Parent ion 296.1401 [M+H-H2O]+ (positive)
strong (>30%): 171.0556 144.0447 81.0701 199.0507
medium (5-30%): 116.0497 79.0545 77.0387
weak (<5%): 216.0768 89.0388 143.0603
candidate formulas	C10H25ClN5O2P (-0.2 ppm), C12H22F3N3OS (-0.6 ppm), C17H19N3O3 (+2.4 ppm); 35 CHNOPSFCl formulas within 10 ppm
formula	C17H19N3O3
diagnostic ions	77.0387 = phenyl
smiles	O=C(NCC1(O)CCCC1)c1cnc(Oc2ccccc2)cn1
instrument	Bruker timsTOF Pro 2
collision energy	40 eV
ccs	174.1
